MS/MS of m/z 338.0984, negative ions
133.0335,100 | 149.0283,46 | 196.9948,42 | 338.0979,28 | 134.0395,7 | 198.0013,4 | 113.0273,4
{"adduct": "[M-H]-", "neutral_mass": "339.1053", "formula": "C15H18FN3O3S", "fragments": "196.9948 C8H4FNO2S-, 133.0335 C5H9O2S-", "smiles": "NC(=O)CC1CCCN(S(=O)(=O)c2c[nH]c3cccc(F)c23)C1", "name": "2-{1-[(4-fluoro-1H-indol-3-yl)sulfonyl]piperidin-3-yl}acetamide", "instrument": "Bruker timsTOF Pro 2", "collision_energy": "40 eV", "ccs": "167.5"}
